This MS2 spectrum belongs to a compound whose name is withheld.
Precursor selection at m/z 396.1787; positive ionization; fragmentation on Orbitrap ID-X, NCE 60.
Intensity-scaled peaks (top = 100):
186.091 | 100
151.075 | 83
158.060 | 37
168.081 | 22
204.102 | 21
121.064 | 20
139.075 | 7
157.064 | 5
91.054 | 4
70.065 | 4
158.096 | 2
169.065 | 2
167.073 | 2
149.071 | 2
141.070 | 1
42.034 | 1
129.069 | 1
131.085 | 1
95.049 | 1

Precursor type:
[M+H]+
Composition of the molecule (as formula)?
C23H25NO5
Give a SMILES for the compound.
COc1ccc(CCC(=O)N2CCCC3(C2)OC(=O)c2ccccc23)c(OC)c1
